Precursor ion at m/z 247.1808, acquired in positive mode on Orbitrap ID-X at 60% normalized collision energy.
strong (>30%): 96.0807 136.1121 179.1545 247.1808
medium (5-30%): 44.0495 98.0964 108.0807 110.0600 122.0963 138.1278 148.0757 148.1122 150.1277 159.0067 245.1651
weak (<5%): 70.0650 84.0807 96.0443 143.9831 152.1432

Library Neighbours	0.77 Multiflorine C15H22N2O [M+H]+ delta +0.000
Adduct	[M+H]+
Neutral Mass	246.1732
Formula	C15H22N2O
Precursor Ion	C15H23N2O+
Fragments	179.1545 C11H19N2+; 150.1277 C10H16N+; 136.1121 C9H14N+; 108.0807 C7H10N+; 96.0807 C6H10N+
Smiles	O=C1C=CCC2C3CCCN4CCCC(CN12)C34
Name	Sophocarpine
